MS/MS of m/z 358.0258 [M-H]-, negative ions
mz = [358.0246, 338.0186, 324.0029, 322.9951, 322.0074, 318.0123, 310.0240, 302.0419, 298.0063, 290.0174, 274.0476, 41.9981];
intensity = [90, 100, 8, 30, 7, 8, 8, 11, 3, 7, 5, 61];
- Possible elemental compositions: C16H10ClF4NO2 (-1.5 ppm), C19H9ClF3NO (+1.7 ppm), C22H8ClF2N (+4.9 ppm); 71 CHNOPSFCl formulas within 5 ppm
- State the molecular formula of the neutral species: C16H10ClF4NO2
- Substructure-indicative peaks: 41.9981 = cyanate
- Compound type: Indolines
- Best-matching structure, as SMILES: COc1ccc(Cl)cc1C1(F)C(=O)Nc2cc(C(F)(F)F)ccc21
- Identify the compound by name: Flindokalner
- Instrument: Orbitrap ID-X
- Which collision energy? 30% (normalized)
